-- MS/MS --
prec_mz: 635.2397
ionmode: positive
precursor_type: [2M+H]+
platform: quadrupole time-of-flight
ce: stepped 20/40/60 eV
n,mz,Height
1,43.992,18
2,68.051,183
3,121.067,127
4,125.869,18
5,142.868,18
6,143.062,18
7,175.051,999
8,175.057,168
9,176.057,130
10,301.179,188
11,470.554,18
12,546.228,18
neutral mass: 317.1164
formula: C19H15N3O2
groups: amide, nitrile, benzene ring, pyridine
smiles: Cc1ccn(CC(=O)Nc2cccc3ccccc23)c(=O)c1C#N
